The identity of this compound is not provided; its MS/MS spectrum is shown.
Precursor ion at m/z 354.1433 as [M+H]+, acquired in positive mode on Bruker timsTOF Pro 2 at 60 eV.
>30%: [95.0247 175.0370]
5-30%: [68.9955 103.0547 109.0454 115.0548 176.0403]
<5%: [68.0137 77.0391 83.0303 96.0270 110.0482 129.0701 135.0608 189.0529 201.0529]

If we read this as [M+H]+, the neutral should be 354.1433 - 1.0073 = 353.1360 Da.
Accurate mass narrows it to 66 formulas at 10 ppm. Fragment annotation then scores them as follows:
C14H19F4N3O3 -0.7 ppm, 99%
C18H22F2NO2P +1.1 ppm, 100%
C17H18F3N3O2 +2.6 ppm, 100%
Rather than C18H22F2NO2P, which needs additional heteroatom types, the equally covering C17H18F3N3O2 is selected (+2.6 ppm, RDBE 9).
My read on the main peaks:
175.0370 C8H6F3O+, loss of C9H13N3O
103.0547 C8H7+, loss of C9H12F3N3O2
68.9955 CF3+, loss of C16H19N3O2
The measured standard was 4-(2-methyl-2-{[4-(trifluoromethoxy)phenyl]methyl}pyrrolidine-1-carbonyl)-1H-pyrazole (C17H18F3N3O2), SMILES CC1(Cc2ccc(OC(F)(F)F)cc2)CCCN1C(=O)c1cn[nH]c1.
Can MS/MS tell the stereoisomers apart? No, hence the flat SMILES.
